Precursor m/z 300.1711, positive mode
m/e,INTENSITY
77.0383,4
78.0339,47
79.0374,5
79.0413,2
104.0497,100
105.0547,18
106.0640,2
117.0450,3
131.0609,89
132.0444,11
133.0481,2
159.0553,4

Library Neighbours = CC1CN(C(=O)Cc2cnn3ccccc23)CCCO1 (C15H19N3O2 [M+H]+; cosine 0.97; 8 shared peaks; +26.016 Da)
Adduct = [M+H]+
Candidate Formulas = C17H21N3O2 (+1.5 ppm), C9H25N5O4S (+3.7 ppm), C9H26ClN7S (-6.9 ppm); 23 CHNOPSFCl formulas within 10 ppm
Formula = C17H21N3O2
Fragments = 159.0553 C9H7N2O+; 132.0444 C8H6NO+; 131.0609 C8H7N2+; 104.0497 C7H6N+; 78.0339 C5H4N+; 77.0383 C6H5+
Groups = amide; pyridine; morpholine; pyrazole
Name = 1-(2-cyclopropyl-6-methylmorpholin-4-yl)-2-{pyrazolo[1,5-a]pyridin-3-yl}ethan-1-one
Smiles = CC1CN(C(=O)Cc2cnn3ccccc23)CC(C2CC2)O1
Instrument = Bruker timsTOF Pro 2
Collision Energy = 60 eV
Ccs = 178.2
